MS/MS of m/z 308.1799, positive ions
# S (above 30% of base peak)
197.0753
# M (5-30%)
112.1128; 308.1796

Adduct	[M+H]+
Formula	C16H25N3OS
Fragments	197.0753 C9H13N2OS+, 112.1128 C7H14N+
Groups	urea; pyrrolidine; thiazole
Smiles	s1cc(CCNC(=O)N2CC3CCCC3C2)nc1C(C)C
Name	N-{2-[2-(propan-2-yl)-1,3-thiazol-4-yl]ethyl}-octahydrocyclopenta[c]pyrrole-2-carboxamide
Instrument	Bruker timsTOF Pro 2
Collision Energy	20 eV
